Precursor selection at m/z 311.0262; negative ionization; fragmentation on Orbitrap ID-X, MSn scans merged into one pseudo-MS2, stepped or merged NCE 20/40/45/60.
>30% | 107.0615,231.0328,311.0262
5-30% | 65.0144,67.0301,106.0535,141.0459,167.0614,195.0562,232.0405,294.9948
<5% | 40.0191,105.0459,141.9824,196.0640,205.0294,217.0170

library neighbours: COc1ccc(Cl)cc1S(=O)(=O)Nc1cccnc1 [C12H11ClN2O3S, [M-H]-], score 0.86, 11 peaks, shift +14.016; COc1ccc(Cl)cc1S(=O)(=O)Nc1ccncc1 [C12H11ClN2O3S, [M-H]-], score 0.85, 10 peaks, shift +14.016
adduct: [M-H]-
candidate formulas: C13H13ClN2O3S (-0.2 ppm), C20H9O2P (-1.7 ppm), C9H14FN2O5PS (-3.3 ppm), C7H13F4N2O3PS (+4.5 ppm), C15H14Cl2O3 (+4.7 ppm); 50 CHNOPSFCl formulas within 5 ppm
formula: C13H13ClN2O3S
precursor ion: C13H12ClN2O3S-
fragments: 294.9948 C12H8ClN2O3S-, 107.0615 C6H7N2-, 106.0535 C6H6N2-, 105.0459 C6H5N2-
groups: methoxy, sulfonamide, benzene ring, pyridine, aryl chloride
smiles: COc1ccc(Cl)cc1S(=O)(=O)Nc1ccnc(C)c1
